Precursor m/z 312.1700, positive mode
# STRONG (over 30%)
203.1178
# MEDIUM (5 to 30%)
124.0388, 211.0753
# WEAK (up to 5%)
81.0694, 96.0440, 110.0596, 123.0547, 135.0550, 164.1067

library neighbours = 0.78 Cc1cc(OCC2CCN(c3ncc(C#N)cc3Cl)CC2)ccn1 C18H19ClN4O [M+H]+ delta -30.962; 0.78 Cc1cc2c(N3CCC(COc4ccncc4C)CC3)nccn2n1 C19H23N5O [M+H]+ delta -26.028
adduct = [M+H]+
formula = C18H21N3O2
fragments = 203.1178 C12H15N2O+; 110.0596 C6H8NO+; 96.0440 C5H6NO+
smiles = Cc1cc(OCC2CCN(C(=O)c3ccccn3)CC2)ccn1
instrument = Orbitrap ID-X
collision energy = NCE 30
